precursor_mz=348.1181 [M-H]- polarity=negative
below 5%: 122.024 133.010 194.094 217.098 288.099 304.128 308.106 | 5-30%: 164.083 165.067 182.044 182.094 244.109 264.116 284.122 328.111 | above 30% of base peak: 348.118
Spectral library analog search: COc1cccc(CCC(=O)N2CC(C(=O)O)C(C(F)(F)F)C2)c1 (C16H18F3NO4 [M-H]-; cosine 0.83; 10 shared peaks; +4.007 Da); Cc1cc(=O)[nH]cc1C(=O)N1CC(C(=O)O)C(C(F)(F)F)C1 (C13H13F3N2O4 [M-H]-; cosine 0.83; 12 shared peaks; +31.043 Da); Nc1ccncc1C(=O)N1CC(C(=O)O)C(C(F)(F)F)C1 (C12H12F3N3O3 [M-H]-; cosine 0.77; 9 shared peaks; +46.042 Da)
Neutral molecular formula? C14H18F3N3O4
Annotate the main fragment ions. 182.094 C8H12N3O2-; 182.044 C6H7F3NO2-; 164.083 C8H10N3O-
Top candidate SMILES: CC(C)c1noc(CCC(=O)N2CC(C(=O)O)C(C(F)(F)F)C2)n1
MS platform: Bruker timsTOF Pro 2
CE: 20 eV
Collision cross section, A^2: 180.8
